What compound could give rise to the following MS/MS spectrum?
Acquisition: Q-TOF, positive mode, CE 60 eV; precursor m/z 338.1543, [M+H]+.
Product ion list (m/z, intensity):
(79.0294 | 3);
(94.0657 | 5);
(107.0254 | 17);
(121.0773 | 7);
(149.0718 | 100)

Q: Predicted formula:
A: C16H23N3O3S
Q: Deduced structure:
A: O=C(c1cn2c(n1)CCCC2)N1CCCC2(CCS(=O)(=O)C2)C1
Q: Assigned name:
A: 7-{5H,6H,7H,8H-imidazo[1,2-a]pyridine-2-carbonyl}-2lambda6-thia-7-azaspiro[4.5]decane-2,2-dione
